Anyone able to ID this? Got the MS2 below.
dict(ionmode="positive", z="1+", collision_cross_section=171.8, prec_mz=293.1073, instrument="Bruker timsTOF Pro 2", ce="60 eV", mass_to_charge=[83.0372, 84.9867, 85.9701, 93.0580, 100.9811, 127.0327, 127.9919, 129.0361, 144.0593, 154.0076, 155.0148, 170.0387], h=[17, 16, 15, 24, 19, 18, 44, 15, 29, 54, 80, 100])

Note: [M+H]+ assumed; M = 293.1073 - 1.0073 = 292.1000 Da.
39 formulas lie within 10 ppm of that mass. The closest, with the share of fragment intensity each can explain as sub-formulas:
C10H17FN4O3S -1.8 ppm, 100%
C13H16N4O2S +2.1 ppm, 100%
C11H18FN2O4P +4.1 ppm, 97%
Rather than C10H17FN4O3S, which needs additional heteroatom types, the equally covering C13H16N4O2S is selected (+2.1 ppm, RDBE 8).
Fragment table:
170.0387 C6H8N3OS+, loss of C7H9NO
154.0076 C5H4N3OS+, loss of C8H13NO
144.0593 C5H10N3S+, loss of C8H7NO2
127.9919 C3H2N3OS+, loss of C10H15NO
127.0327 C5H7N2S+, loss of C8H10N2O2
93.0580 C6H7N+, loss of C7H10N3O2S
84.9867 C2HN2S+, loss of C11H16N2O2
Product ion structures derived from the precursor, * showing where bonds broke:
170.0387 *C(=O)Nc1nnc(C(C)C)s1
144.0593 *Nc1nnc(C(C)C)s1
127.9919 *C(=O)Nc1nnc(*)s1
127.0327 *c1nnc(C(C)C)s1
What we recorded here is 2-(cyclopropylmethyl)-N-[5-(propan-2-yl)-1,3,4-thiadiazol-2-yl]-1,3-oxazole-4-carboxamide, with formula C13H16N4O2S and SMILES CC(C)c1nnc(NC(=O)c2coc(CC3CC3)n2)s1.
